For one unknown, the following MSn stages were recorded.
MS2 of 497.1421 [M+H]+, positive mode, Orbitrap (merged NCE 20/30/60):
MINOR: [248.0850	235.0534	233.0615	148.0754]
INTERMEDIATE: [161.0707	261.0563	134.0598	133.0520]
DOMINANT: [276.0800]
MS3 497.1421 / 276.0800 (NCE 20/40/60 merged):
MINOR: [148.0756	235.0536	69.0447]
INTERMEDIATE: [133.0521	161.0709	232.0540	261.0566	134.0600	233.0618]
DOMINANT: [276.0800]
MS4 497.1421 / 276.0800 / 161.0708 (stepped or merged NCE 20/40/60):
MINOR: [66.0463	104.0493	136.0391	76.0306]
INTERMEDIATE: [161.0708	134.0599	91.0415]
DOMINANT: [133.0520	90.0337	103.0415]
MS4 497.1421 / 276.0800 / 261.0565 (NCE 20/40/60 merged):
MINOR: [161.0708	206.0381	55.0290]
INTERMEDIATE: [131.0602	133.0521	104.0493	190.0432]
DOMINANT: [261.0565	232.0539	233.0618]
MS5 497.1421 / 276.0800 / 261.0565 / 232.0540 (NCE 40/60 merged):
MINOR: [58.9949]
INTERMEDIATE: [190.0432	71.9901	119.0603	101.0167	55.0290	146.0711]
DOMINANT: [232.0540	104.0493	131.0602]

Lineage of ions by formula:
C23H25N6O3S2+, minus C10H11N3OS gives C13H14N3O2S+, minus CH3 gives C12H11N3O2S+, minus CHO gives C11H10N3OS+
Formula	C23H24N6O3S2
Smiles	COc1ccc(-c2nnc(SCC(=O)CSc3nnc(-c4ccc(OC)cc4)n3C)n2C)cc1
